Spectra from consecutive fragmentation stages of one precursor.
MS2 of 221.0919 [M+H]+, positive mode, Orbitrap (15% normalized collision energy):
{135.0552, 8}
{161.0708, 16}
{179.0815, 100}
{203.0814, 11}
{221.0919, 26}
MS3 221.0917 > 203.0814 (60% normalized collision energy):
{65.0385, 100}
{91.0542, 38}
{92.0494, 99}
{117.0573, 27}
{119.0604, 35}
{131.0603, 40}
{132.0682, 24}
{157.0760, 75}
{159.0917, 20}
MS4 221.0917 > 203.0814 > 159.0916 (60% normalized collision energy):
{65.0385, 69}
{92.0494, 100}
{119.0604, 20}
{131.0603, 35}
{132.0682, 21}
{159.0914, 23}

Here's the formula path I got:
C11H13N2O3+ -(H2O)-> C11H11N2O2+ -(CO2)-> C10H11N2+
Q: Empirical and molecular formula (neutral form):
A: C11H12N2O3
Q: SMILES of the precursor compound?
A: CC1CC(=O)Nc2cc(C(=O)O)ccc2N1
